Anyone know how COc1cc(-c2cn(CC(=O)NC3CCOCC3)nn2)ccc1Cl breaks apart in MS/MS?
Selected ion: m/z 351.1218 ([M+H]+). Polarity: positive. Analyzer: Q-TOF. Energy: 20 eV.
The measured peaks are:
Mid-size peaks (5–30 %): m/z 83.0491 86.0603 100.0760 142.0871 143.0940 155.0265 194.0378 211.0635 212.0481 239.0583 323.1158
Big peaks (> 30 %): m/z 114.0554 351.1226
CCS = 193.8
